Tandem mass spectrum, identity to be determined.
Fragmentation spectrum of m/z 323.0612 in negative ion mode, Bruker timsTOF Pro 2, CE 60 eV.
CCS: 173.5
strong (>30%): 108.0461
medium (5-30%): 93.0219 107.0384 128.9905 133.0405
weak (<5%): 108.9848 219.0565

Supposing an [M-H]- ion, M works out to 323.0612 + 1.0073 = 324.0685 Da.
Elemental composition C15H14ClFN2O3 (+2.4 ppm, RDBE 9), picked from 93 formulas within 10 ppm.
Diagnostic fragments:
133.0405 C7H5N2O-, loss of C8H8ClFO2
128.9905 C6H3ClF-, loss of C9H10N2O3
108.9848 C6H2Cl-, loss of C9H11FN2O3
Substructure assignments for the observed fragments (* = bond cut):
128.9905 *c1ccc(Cl)c(F)c1
108.9848 *c1ccc(Cl)c(*)c1
Structure: Cc1cc(=O)c(C(=O)NC(CO)c2ccc(Cl)c(F)c2)c[nH]1 (C15H14ClFN2O3).
Be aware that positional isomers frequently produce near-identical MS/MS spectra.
